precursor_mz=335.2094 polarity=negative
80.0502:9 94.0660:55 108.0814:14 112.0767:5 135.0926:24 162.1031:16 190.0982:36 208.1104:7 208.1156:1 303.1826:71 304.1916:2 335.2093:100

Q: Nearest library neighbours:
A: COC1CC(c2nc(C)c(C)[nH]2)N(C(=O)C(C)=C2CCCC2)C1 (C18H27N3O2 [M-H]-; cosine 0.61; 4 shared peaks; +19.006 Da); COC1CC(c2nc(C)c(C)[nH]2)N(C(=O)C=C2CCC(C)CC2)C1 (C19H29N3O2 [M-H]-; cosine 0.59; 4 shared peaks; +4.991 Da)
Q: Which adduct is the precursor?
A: [M-H]-
Q: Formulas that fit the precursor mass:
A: C17H28N4O3 (+1.6 ppm), C14H29FN4O4 (-1.8 ppm), C11H29N8O2P (+4.7 ppm), C15H27F3N4O (+8.9 ppm), C13H24N10O (+9.6 ppm); 19 CHNOPSFCl formulas within 10 ppm
Q: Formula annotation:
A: C17H28N4O3
Q: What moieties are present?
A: alcohol; methoxy; urea; piperidine; pyrazole
Q: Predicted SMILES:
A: COC1(CO)CCCN(C(=O)NCc2c(C3CCC3)cnn2C)C1
Q: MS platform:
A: Bruker timsTOF Pro 2
Q: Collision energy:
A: 20/40/60 eV combined
Q: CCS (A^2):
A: 183.3
